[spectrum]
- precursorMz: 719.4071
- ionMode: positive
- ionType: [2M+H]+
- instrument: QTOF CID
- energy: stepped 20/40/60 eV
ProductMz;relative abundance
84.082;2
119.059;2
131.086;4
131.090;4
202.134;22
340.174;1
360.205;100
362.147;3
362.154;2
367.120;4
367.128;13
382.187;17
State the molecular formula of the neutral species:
C23H25N3O
PRECURSOR_FORMULA:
C46H51N6O2+
Peak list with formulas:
360.205 C23H26N3O+, 202.134 C12H16N3+, 131.086 C10H11+
Can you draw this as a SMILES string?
O=C(C1CCCc2ccccc21)N1CCC(c2c[nH]c3ncccc23)CC1
